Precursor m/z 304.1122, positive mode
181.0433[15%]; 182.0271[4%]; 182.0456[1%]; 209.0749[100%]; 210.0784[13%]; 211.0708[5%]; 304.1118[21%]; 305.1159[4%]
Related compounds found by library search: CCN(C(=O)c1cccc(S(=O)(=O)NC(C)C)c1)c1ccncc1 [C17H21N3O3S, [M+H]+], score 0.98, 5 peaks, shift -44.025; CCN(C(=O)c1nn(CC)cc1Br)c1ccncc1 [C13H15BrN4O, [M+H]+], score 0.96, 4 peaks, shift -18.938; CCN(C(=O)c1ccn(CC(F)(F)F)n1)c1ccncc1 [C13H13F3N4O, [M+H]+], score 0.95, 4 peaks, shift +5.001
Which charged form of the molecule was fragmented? [M+H]+
What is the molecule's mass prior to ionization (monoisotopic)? 303.1041
Possible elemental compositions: C11H20ClF2NO4 (+0.1 ppm), C15H17N3O2S (+2.6 ppm), C14H19ClFNO3 (+3.9 ppm), C8H18FN3O8 (-9.5 ppm); 44 CHNOPSFCl formulas within 10 ppm
Chemical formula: C15H17N3O2S
Can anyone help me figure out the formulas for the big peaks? 209.0749 C10H13N2OS+, 182.0271 C8H8NO2S+, 181.0433 C8H9N2OS+
Which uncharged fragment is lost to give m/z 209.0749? C5H5NO
Structure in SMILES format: CCN(C(=O)c1csc(C2CCCO2)n1)c1ccncc1
Instrument: Bruker timsTOF Pro 2
Which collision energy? 20 eV
CCS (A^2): 173.5
